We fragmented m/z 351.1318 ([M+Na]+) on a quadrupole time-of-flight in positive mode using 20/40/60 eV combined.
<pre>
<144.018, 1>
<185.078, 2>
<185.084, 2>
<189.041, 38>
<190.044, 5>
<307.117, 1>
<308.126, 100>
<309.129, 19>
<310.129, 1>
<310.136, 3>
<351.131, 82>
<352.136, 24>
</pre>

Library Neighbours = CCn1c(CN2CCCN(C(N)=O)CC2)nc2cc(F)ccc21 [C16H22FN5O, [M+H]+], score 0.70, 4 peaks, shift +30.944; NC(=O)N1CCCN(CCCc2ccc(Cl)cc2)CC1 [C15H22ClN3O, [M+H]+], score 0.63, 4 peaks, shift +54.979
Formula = C18H20N2O4
Fragments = 308.126 C17H19NNaO3+
Neutral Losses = CHNO (isocyanic acid) to 308.126
Smiles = COc1cccc(C(N)=O)c1OCc1cccc(C(=O)N(C)C)c1
